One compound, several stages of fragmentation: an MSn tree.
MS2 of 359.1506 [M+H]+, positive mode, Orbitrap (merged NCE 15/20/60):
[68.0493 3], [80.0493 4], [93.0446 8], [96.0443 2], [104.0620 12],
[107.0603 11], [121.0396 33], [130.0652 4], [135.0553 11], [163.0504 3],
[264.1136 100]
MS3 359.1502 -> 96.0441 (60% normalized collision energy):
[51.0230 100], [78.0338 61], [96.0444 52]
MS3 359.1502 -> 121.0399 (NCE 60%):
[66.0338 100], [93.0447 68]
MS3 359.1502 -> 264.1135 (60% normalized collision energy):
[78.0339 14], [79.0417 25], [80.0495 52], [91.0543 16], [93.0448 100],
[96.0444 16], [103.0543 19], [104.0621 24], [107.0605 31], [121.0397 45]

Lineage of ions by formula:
C21H19N4O2+ -(C16H13N3O)-> C5H6NO+
C21H19N4O2+ -(C5H5NO)-> C16H14N3O+
- Neutral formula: C21H18N4O2
- In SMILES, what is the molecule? Nc1ncccc1-c1cc(Cc2ccc(COc3ccccn3)cc2)no1
